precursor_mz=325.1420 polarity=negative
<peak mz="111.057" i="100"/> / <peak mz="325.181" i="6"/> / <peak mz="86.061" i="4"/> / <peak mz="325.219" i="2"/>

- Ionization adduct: [M-H]-
- Possible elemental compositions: C16H18N6O2 (+0.5 ppm), C8H19F5N6O2 (+1.0 ppm), C14H23N4O3P (-4.6 ppm), C17H27O2PS (+7.2 ppm), C20H22O4 (-7.8 ppm); 44 CHNOPSFCl formulas within 10 ppm
- Composition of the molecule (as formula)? C16H18N6O2
- Formula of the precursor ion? C16H17N6O2-
- Determine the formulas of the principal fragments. 111.057 C5H7N2O-
- Notes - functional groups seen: urea, benzene ring, pyrazole
- Canonical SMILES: CCCc1nc(C(NC(=O)Nc2cn[nH]c2)c2ccccc2)no1
- Which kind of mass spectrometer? Bruker timsTOF Pro 2
- Which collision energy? stepped 20/40/60 eV
- CCS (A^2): 194.3
